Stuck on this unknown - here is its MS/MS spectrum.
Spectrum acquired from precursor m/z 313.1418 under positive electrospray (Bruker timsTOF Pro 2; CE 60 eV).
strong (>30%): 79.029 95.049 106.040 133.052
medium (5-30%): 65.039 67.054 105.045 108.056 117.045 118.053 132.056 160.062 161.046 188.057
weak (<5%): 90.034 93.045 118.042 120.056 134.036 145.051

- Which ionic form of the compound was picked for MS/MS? [M+H]+
- Formula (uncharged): C15H16N6O2
- Structure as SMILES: CC(c1ccco1)N(C)C(=O)Nc1cnn(-c2ncccn2)c1
